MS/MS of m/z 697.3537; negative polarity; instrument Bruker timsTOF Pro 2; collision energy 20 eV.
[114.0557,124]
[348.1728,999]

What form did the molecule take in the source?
[2M-H]-
Neutral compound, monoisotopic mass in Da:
349.1802
Based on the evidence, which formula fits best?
C18H24FN3O3
Formula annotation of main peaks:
348.1728 C18H23FN3O3-, 114.0557 C5H8NO2-
What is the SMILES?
O=C(O)C1CCCN1CCC(=O)N1CCN(c2ccc(F)cc2)CC1
Can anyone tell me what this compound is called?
1-{3-[4-(4-fluorophenyl)piperazin-1-yl]-3-oxopropyl}pyrrolidine-2-carboxylic acid
